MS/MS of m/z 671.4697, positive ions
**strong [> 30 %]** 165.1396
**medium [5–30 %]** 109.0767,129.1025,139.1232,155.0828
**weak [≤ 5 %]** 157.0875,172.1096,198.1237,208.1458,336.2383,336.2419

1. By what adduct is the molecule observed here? [2M+H]+
2. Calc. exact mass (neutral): 335.2321
3. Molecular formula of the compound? C17H29N5O2
4. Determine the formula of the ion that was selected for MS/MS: C34H59N10O4+
5. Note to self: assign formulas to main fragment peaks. 165.1396 C10H17N2+, 155.0828 C7H11N2O2+, 109.0767 C6H9N2+
6. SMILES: Cc1nn(C(C)(C)C)cc1C(C)NC(=O)NCC(=O)N1CCCC1
7. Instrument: Bruker timsTOF Pro 2
8. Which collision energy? 40 eV
9. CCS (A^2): 256.7
